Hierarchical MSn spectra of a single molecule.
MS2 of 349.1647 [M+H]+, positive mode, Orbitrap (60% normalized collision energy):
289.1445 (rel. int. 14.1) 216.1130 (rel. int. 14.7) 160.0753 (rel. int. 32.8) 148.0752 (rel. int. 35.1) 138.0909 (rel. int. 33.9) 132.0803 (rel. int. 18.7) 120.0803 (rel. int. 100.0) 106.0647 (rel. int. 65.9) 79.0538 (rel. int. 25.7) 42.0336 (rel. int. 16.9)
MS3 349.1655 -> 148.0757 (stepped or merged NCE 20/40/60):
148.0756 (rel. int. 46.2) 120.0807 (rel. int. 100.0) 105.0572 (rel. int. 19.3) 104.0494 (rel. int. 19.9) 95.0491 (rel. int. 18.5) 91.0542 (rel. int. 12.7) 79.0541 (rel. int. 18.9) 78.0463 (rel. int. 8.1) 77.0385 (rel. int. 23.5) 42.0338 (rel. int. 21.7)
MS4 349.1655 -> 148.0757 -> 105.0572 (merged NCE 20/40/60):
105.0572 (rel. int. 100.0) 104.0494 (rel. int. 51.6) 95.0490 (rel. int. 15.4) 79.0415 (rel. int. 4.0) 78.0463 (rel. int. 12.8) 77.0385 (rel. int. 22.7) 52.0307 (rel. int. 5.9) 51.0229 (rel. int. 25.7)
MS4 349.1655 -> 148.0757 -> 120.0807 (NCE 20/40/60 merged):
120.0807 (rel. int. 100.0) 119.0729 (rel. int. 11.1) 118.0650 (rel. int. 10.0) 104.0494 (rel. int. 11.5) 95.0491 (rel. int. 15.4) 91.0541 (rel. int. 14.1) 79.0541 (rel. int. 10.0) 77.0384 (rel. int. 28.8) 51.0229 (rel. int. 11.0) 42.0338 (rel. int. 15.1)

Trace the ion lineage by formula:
C20H21N4O2+ -(C11H11N3O)-> C9H10NO+ -(C2H3O)-> C7H7N+
C20H21N4O2+ -(C11H11N3O)-> C9H10NO+ -(CO)-> C8H10N+
{"formula": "C20H20N4O2", "class": "Phenylpyrrolidines", "smiles": "CN(C)c1cccc(-c2nc(C3CC(=O)N(c4ccccc4)C3)no2)c1"}
